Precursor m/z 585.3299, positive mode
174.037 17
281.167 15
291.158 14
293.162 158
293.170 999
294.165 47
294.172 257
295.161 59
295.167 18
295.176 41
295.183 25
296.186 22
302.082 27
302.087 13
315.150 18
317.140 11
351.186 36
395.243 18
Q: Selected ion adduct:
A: [2M+H]+
Q: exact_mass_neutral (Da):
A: 292.1609
Q: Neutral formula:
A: C16H24N2OS
Q: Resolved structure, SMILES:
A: Cc1nscc1C(=O)N1CCCC2(CCCCCC2)C1
Q: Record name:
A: 2-(3-methyl-1,2-thiazole-4-carbonyl)-2-azaspiro[5.6]dodecane
Q: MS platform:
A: Bruker timsTOF Pro 2
Q: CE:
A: 40 eV
Q: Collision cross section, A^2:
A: 243.3
